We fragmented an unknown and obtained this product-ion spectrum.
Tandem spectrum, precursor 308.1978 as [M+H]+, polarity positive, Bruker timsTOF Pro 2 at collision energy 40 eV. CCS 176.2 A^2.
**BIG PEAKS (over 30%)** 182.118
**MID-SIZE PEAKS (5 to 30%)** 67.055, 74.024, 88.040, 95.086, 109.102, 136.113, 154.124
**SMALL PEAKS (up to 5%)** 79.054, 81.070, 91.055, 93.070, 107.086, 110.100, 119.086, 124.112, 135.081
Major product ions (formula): 182.118 C10H16NO2+, 154.124 C9H16NO+, 136.113 C9H14N+, 109.102 C8H13+, 95.086 C7H11+, 88.040 C3H6NO2+, 74.024 C2H4NO2+, 67.055 C5H7+. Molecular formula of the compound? C16H25N3O3. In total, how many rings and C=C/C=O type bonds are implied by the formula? 6. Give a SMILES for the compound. CC(C)Cc1noc(CN2C(C(=O)O)CC3CCCCC32)n1.
